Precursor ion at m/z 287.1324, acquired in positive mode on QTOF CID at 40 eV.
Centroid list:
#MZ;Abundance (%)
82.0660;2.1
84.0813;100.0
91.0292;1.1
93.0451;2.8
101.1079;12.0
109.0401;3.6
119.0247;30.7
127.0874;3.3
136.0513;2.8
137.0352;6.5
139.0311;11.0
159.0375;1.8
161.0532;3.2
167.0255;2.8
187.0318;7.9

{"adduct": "[M+H]+", "formula": "C12H16F2N4O2", "smiles": "O=C(Nc1ccc(OC(F)F)nc1)NC1CCNCC1"}
